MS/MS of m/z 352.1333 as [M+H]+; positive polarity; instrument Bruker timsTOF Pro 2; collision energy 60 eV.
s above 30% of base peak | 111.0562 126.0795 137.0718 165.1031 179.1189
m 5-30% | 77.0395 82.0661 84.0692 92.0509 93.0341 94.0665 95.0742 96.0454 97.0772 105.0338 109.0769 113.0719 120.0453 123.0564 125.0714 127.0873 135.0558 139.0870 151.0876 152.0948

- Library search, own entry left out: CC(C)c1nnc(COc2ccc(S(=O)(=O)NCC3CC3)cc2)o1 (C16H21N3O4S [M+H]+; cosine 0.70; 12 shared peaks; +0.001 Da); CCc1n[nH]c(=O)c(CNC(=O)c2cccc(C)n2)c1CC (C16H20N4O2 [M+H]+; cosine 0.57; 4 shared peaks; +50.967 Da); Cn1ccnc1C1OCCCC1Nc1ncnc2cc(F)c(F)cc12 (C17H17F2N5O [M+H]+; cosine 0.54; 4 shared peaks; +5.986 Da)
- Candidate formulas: C16H21N3O4S (+2.1 ppm), C16H22ClN5S (-6.9 ppm), C11H25ClF2N3O3P (-8.5 ppm); 75 CHNOPSFCl formulas within 10 ppm
- Give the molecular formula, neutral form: C16H21N3O4S
- Molecular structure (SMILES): CC(C)c1nnc(COc2ccccc2S(=O)(=O)NCC2CC2)o1
